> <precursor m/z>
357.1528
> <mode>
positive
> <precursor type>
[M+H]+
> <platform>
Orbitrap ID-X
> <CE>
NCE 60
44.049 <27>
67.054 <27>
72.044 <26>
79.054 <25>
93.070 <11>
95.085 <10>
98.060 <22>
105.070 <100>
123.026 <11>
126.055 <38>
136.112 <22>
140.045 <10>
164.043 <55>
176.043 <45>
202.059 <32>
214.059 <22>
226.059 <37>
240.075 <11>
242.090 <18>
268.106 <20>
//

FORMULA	C16H19F3N4O2
RDBE	8
SMILES	CN1CC2(CC3CCC(C2)N3c2nccc(C(F)(F)F)n2)OCC1=O
